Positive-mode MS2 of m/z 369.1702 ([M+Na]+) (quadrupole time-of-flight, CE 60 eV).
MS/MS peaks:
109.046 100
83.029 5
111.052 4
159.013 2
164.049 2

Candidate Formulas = C10H25ClF2N8O (+0.5 ppm), C20H27ClN2O (-0.6 ppm), C18H23FN4O2 (+1.4 ppm), C12H29Cl2FN6 (-1.4 ppm); 45 CHNOPSFCl formulas within 10 ppm
Formula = C18H23FN4O2
Fragments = 109.046 C7H6F+
Smiles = CCC(NC(=O)N(Cc1ccccc1F)C1CCC1)c1noc(C)n1
